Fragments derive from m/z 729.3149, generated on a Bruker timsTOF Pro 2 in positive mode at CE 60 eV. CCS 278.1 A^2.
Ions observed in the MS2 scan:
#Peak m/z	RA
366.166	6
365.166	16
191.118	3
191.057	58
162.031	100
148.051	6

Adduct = [2M+H]+
Neutral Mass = 364.1535
Formula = C20H20N4O3
Groups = amide; benzene ring; pyridine; imidazole
Smiles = O=C(c1cnc2[nH]c(=O)[nH]c2c1)N1CC2(CCOCC2)C1c1ccccc1
